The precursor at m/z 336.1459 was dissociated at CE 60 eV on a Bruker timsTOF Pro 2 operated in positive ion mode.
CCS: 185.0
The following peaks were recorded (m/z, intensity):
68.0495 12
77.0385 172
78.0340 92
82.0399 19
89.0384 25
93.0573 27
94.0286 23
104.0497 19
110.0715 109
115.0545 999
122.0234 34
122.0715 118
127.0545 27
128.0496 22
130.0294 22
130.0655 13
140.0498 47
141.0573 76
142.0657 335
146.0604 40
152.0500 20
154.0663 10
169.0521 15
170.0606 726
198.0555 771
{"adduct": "[M+H]+", "formula": "C18H17N5O2", "name": "2-phenoxy-N-({5H,6H,7H-pyrrolo[2,1-c][1,2,4]triazol-3-yl}methyl)pyridine-3-carboxamide", "smiles": "O=C(NCc1nnc2n1CCC2)c1cccnc1Oc1ccccc1"}
